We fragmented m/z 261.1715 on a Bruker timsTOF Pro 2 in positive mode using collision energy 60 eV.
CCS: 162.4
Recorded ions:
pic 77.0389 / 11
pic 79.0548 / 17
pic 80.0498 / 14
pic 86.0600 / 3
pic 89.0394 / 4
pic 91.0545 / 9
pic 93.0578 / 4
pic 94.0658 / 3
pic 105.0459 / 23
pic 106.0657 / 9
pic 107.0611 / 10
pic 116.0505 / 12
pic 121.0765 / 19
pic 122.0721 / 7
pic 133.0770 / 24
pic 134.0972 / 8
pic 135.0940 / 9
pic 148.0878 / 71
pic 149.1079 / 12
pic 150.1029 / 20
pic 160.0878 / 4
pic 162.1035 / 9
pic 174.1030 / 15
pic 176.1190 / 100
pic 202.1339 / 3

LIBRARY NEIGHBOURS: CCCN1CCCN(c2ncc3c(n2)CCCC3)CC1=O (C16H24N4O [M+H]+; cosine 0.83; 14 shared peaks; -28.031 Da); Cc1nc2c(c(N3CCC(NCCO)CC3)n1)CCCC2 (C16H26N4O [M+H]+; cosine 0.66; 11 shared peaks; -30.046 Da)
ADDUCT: [M+H]+
CANDIDATE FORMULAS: C14H20N4O (+2.0 ppm), C11H21FN4O2 (-2.4 ppm), C12H25N2O2P (-4.4 ppm), C13H24O5 (+7.1 ppm); 8 CHNOPSFCl formulas within 10 ppm
FORMULA: C14H20N4O
NAME: 1-[4-(5,6,7,8-tetrahydroquinazolin-2-yl)piperazin-1-yl]ethan-1-one
SMILES: C1CN(C(C)=O)CCN1c1ncc2c(n1)CCCC2
